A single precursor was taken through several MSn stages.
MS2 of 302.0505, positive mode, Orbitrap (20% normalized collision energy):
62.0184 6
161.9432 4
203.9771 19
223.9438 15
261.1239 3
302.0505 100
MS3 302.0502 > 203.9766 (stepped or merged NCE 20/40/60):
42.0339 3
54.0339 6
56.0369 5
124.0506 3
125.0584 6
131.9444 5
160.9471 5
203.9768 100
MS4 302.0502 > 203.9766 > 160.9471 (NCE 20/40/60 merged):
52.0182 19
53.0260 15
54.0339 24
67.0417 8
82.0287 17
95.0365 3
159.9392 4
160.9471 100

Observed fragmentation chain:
C11H17BrN3O2+ -(C6H10O)-> C5H7BrN3O+ -(CH3N2)-> C4H4BrNO+
- Anyone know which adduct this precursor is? [M+H]+
- Assigned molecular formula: C11H16BrN3O2
- Proposed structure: Cn1ncc(NC2CCC(O)CC2)c(Br)c1=O
